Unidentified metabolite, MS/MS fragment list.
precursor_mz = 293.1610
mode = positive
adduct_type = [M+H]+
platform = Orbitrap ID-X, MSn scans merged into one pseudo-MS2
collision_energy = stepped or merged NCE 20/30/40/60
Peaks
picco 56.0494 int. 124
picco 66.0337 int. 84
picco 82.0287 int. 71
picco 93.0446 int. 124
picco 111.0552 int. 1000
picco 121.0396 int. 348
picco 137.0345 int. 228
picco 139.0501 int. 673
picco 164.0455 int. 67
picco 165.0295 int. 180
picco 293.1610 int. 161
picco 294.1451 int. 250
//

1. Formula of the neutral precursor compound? C14H20N4O3
2. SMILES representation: CC1(C)CC(NC(=O)Nc2ccc(C(N)=O)nc2)CCO1
